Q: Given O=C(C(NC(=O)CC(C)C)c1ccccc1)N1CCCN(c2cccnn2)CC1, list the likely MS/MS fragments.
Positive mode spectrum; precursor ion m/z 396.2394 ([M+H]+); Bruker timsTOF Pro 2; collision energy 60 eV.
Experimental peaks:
ms2 = [(79.0548,14),(82.0655,5),(91.0547,6),(96.0566,5),(106.0660,100),(108.0564,27),(120.0565,5),(122.0722,23),(134.0723,12),(136.0881,47),(148.0877,6),(162.1036,22),(177.1142,21),(179.1300,15)]
CCS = 193.2
